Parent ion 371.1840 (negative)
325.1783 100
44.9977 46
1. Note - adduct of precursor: [M+HCOO]-
2. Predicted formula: C17H22N6O
3. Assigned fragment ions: 325.1783 C17H21N6O-
4. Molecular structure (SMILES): c1coc(C(CNc2ccc3nnc(C)n3n2)N2CCCCC2)c1
5. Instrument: Orbitrap ID-X
6. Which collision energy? 15% (normalized)
